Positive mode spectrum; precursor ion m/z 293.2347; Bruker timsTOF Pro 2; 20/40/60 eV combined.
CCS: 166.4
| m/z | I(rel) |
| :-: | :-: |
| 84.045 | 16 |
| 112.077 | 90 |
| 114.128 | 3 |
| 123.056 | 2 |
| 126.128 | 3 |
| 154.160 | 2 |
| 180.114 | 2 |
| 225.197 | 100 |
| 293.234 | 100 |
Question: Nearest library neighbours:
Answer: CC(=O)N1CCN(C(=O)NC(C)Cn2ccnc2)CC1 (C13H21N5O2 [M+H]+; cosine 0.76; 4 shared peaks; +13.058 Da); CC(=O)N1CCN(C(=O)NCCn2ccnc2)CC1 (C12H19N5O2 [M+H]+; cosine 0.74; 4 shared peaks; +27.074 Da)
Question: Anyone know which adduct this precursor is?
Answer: [M+H]+
Question: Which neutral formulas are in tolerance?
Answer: C16H28N4O (+3.8 ppm), C13H32N4OS (-7.7 ppm), C15H32O5 (+8.4 ppm), C9H25FN10 (+9.1 ppm); 7 CHNOPSFCl formulas within 10 ppm
Question: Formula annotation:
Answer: C16H28N4O
Question: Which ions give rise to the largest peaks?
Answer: 225.197 C13H25N2O+; 112.077 C6H10NO+; 84.045 C4H6NO+
Question: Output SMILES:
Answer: CC1CC(C)CN(CCCNC(=O)CCn2cccn2)C1
